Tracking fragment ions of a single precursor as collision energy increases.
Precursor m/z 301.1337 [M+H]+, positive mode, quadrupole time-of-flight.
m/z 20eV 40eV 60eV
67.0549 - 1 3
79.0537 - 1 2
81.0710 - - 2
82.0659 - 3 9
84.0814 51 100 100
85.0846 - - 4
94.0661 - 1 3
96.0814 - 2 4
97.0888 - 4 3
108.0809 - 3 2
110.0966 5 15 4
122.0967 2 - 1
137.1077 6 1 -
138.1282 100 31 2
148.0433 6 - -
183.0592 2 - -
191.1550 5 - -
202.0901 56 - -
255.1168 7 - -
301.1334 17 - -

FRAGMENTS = 202.0901 C9H16NO2S+; 84.0814 C5H10N+
FORMULA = C12H20N4O3S
SMILES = O=S(=O)(CC1CC1)N1CCCC(n2cc(CO)nn2)C1
